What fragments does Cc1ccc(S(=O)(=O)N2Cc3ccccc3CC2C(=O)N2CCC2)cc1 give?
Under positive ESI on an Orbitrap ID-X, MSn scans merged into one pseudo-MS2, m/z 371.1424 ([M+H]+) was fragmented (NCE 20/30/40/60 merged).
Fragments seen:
ions <- data.frame(x = c(51.023, 58.065, 63.023, 65.038, 77.038, 91.054, 94.041, 95.049, 103.054, 105.045, 109.065, 119.060, 130.065, 132.081, 155.016, 157.032, 212.074, 240.069, 286.090, 371.142),
  y = c(3, 10, 2, 50, 4, 100, 6, 15, 19, 2, 69, 42, 66, 3, 56, 2, 4, 22, 98, 7))
